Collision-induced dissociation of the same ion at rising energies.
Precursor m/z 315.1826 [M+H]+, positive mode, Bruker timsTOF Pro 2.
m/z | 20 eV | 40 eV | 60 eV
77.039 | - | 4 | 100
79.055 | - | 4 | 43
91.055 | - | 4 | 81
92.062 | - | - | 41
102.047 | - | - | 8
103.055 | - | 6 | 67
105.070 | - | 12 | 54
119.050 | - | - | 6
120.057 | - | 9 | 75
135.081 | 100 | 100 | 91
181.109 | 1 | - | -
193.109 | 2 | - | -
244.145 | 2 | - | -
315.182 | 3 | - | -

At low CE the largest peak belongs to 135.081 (C9H11O+); by high CE, 77.039 (C6H5+) is largest.
Exercise: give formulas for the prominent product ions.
135.081 C9H11O+; 120.057 C6H6N3+; 105.070 C8H9+; 103.055 C8H7+; 92.062 C7H8+; 91.055 C7H7+; 79.055 C6H7+; 77.039 C6H5+
Molecular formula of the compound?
C17H22N4O2
Connectivity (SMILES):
COc1cc(CNC2CCN(c3cnn(C)c3)C2=O)ccc1C
